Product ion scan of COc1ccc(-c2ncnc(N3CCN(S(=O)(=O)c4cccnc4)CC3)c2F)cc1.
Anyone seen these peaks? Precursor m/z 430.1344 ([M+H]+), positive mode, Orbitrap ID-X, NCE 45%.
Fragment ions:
strong (>30%): 220.0880 [C11H11FN3O+] 233.0960 246.1029 260.1192 [C14H15FN3O+] 287.1306 [C15H16FN4O+] 430.1344 [C20H21FN5O3S+]
medium (5-30%): 232.0875
